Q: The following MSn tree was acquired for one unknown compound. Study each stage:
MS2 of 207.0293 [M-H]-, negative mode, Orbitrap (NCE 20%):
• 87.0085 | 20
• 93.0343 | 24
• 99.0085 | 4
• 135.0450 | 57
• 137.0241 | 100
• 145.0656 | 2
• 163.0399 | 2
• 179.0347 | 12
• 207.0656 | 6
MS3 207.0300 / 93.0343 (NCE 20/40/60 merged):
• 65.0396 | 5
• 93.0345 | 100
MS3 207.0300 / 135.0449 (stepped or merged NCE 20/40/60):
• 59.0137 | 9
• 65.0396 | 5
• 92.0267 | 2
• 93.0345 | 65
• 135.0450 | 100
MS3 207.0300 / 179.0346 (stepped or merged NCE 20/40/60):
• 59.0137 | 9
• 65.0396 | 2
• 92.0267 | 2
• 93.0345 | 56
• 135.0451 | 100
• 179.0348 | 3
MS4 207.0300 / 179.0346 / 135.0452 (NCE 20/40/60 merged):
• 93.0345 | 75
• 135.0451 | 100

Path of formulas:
C10H7O5-, minus C4H2O4 gives C6H5O-
C10H7O5-, minus C2O3 gives C8H7O2-
C10H7O5-, minus CO gives C9H7O4-, minus CO2 gives C8H7O2-
1. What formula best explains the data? C10H8O5
2. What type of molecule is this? Phenoxyacetic acid derivatives
3. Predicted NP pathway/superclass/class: Shikimates and Phenylpropanoids / Phenolic acids (C6-C1) / Simple phenolic acids
4. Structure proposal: C=C(Oc1cccc(C(=O)O)c1)C(=O)O
5. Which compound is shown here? 3-[(1-Carboxyvinyl)oxy]benzoic acid
6. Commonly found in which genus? Streptomyces
